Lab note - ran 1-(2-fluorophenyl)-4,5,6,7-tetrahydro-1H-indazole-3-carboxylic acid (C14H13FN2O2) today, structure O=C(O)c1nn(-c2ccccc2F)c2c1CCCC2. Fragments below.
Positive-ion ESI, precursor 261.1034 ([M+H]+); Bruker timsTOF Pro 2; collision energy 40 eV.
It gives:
peak_mz,Relative intensity,label
243.0931,100,C14H12FN2O+
215.0976,4,C13H12FN2+
215.0613,5,C12H8FN2O+
173.0511,15,C10H6FN2+
160.0559,3,
148.0560,16,
122.0409,28,
95.0295,7,C6H4F+
CCS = 154.8
